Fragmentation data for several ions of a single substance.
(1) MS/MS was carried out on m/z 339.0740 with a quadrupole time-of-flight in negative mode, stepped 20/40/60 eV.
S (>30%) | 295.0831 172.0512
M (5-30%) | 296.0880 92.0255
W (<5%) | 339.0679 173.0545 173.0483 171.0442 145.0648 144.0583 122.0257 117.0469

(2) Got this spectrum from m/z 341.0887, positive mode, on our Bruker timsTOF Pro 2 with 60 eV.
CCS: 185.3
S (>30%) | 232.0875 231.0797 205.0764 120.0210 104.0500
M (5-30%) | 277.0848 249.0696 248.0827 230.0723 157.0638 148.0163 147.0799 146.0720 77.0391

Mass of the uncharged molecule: 340.0813 from 339.0740 as [M-H]-; 340.0814 from 341.0887 as [M+H]+.
Which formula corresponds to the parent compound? C16H12N4O5
Which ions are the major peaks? from the [M+H]+ precursor, 248.0827 C15H10N3O+, 232.0875 C15H10N3+, 230.0723 C15H8N3+, 146.0720 C8H8N3+, 77.0391 C6H5+
Report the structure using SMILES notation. C(=O)(O)c1cc(C(=O)Nc2ccc(C)c3cn[nH]c23)cc([N+](=O)[O-])c1
Name: 3-[(4-methyl-1H-indazol-7-yl)carbamoyl]-5-nitrobenzoic acid
